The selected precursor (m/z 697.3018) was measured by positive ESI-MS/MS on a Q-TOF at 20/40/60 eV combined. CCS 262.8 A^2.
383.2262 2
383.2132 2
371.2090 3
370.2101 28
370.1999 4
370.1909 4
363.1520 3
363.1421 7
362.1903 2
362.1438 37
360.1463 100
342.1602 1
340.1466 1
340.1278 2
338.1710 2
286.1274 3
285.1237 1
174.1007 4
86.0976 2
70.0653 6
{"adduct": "[2M+Na]+", "formula": "C17H24ClN3O2", "precursor_ion": "C34H48Cl2N6NaO4+", "fragments": "174.1007 C8H13N3Na+; 70.0653 C4H8N+", "smiles": "CC1CCCN(C(=O)CNC(C)(C(N)=O)c2cccc(Cl)c2)C1", "name": "2-(3-chlorophenyl)-2-{[2-(3-methylpiperidin-1-yl)-2-oxoethyl]amino}propanamide"}
